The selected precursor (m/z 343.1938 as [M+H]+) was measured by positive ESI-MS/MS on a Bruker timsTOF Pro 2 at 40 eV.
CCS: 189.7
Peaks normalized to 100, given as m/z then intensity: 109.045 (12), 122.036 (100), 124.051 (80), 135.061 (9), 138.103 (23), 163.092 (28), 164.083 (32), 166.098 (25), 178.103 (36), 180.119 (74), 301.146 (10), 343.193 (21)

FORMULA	C19H23FN4O
GROUPS	amide; aniline nitrogen; benzene ring; pyrrolidine; pyrazole; aryl fluoride
SMILES	CC1CNc2c(C(=O)N3CC(c4ccc(F)cc4)CC3C)cnn2C1
